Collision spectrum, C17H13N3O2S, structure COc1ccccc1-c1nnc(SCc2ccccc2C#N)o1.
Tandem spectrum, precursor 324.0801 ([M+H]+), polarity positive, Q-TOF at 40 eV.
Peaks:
strong (>30%): 116.050 [C8H6N+]
medium (5-30%): 135.045 89.039 [C7H5+]
weak (<5%): 249.090 131.061 [C8H7N2+]
